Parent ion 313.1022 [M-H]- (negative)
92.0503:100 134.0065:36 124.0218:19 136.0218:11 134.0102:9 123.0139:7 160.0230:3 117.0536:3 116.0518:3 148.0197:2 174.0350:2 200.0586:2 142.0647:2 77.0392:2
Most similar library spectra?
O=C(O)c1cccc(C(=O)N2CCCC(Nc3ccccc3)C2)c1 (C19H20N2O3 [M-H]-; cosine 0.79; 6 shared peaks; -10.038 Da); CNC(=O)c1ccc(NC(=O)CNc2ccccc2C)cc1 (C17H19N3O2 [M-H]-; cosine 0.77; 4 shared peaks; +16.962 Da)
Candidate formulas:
C17H18N2O2S (+1.8 ppm), C16H20ClFO3 (+3.1 ppm), C14H22ClF3S (+3.8 ppm), C9H14F4N6O2 (-6.2 ppm), C10H21ClFN4O2P (+6.4 ppm); 53 CHNOPSFCl formulas within 10 ppm
Identify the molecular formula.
C17H18N2O2S
Peak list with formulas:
134.0065 C7H4NS-, 124.0218 C6H6NS-, 92.0503 C6H6N-
What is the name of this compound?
2-(1-oxo-2,3,4,5-tetrahydro-1lambda4,5-benzothiazepin-5-yl)-N-phenylacetamide
Predicted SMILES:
O=C(CN1CCCS(=O)c2ccccc21)Nc1ccccc1
MS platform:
Bruker timsTOF Pro 2
CE:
60 eV
Collision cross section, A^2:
175.6
